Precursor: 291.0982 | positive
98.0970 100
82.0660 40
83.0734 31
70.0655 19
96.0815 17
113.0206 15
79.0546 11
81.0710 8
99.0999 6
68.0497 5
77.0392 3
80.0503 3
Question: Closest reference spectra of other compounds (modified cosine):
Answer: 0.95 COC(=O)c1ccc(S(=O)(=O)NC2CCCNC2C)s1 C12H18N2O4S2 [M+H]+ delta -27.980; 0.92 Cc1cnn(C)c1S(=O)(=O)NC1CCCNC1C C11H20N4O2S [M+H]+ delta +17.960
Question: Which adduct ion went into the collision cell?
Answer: [M+H]+
Question: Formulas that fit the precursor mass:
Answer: C13H20FO2PS (+1.2 ppm), C15H10N6O (-2.4 ppm), C12H16F2N2O2S (+3.0 ppm), C11H21ClF2O2S (-3.3 ppm), C7H19FN4O3S2 (+9.2 ppm); 45 CHNOPSFCl formulas within 10 ppm
Question: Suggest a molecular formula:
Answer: C12H16F2N2O2S
Question: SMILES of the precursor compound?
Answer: C1(C)NCCCC1NS(=O)(=O)c1ccc(F)c(F)c1
Question: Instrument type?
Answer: Bruker timsTOF Pro 2
Question: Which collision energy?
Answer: 60 eV
Question: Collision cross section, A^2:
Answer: 162.0
